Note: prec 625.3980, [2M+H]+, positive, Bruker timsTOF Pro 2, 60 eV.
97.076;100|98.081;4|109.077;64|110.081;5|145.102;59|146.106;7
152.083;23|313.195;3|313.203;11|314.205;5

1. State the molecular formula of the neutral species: C18H24N4O
2. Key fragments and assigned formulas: 145.102 C11H13+; 109.077 C6H9N2+; 97.076 C5H9N2+
3. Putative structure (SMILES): Cc1ccc2c(c1)C(NC(=O)NCc1cnn(C)c1C)C(C)C2
